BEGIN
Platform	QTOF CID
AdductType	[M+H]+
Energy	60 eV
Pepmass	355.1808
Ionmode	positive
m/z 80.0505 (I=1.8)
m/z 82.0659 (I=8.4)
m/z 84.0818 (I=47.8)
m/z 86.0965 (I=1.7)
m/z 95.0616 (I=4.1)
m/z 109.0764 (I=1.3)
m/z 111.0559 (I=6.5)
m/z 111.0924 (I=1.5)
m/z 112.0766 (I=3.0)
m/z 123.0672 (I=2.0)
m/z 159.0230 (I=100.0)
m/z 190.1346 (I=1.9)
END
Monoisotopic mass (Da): 354.1726. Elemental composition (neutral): C16H26N4O3S. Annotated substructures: amide; sulfonamide; piperidine; pyrazole. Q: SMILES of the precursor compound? CCC1CCN1C(=O)C1CCCN(S(=O)(=O)c2c(C)n[nH]c2C)C1.
